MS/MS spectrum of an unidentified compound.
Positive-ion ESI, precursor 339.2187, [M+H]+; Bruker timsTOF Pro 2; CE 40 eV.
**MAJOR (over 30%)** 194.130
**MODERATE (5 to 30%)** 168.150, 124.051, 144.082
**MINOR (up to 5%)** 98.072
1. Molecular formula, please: C20H26N4O
2. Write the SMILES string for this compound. Cc1ccc2c(CC(=O)Nc3cc(CCC(C)C)nn3C)c[nH]c2c1
